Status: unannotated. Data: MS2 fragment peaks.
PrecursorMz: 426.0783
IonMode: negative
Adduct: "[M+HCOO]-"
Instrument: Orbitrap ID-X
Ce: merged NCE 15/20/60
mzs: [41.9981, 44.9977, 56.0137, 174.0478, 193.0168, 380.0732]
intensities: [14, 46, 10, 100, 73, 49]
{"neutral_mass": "381.0804", "precursor_ion": "C17H15ClF2N5O4-", "formula": "C16H14ClF2N5O2", "groups": "amide; benzene ring; pyrazole; aryl chloride", "smiles": "Cn1cc(C(=O)NCCc2nc(-c3ccc(Cl)cc3)no2)c(C(F)F)n1"}
